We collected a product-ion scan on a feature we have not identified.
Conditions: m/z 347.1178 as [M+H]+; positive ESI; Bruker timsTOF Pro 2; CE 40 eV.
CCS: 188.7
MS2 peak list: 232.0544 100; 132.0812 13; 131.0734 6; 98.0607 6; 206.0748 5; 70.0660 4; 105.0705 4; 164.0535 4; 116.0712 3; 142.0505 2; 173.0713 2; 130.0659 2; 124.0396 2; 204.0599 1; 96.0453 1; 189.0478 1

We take [M+H]+, so the intact neutral weighs 347.1178 - 1.0073 = 346.1105 Da.
Candidates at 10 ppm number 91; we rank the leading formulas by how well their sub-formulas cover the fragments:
C14H12F2N8O +0.9 ppm, 100%
C16H18N4O3S +1.6 ppm, 100%
C11H13F3N8O2 -2.4 ppm, 100%
C14H12F2N8O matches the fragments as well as C16H18N4O3S; still, the formula is C16H18N4O3S (+1.6 ppm, RDBE 10).
Fragment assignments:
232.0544 C11H10N3OS+, loss of C5H9NO2
206.0748 C10H12N3S+, loss of C6H7NO3
105.0705 C8H9+, loss of C8H10N4O3S
98.0607 C5H8NO+, loss of C11H11N3O2S
70.0660 C4H8N+, loss of C12H11N3O3S; pyrrolinium (proline/pyrrolidine immonium)
Interpreted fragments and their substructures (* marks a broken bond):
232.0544 *C(=O)Nc1nnc(-c2cc(C)cc(C)c2)s1
206.0748 *Nc1nnc(-c2cc(C)cc(C)c2)s1
105.0705 *c1cc(C)cc(C)c1
70.0660 *C1CCN(*)C1
The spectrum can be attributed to 1-{[5-(3,5-dimethylphenyl)-1,3,4-thiadiazol-2-yl]carbamoyl}pyrrolidine-3-carboxylic acid, C16H18N4O3S, Cc1cc(C)cc(-c2nnc(NC(=O)N3CCC(C(=O)O)C3)s2)c1.
